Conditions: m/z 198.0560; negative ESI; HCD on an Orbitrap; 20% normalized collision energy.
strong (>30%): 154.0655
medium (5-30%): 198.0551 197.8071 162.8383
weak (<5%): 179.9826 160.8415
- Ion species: [M-H]-
- Which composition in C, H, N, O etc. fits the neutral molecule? C12H9NO2
- Which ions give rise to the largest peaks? 154.0655 C11H8N-
